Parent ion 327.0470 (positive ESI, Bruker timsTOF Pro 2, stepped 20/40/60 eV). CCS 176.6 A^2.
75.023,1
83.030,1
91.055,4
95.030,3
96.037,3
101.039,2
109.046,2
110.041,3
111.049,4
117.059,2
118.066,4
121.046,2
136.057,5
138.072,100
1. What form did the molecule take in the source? [M+H]+
2. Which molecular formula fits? C15H13Cl2FN2O
3. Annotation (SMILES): CC(Nc1ccc(F)cc1)C(=O)Nc1ccc(Cl)cc1Cl
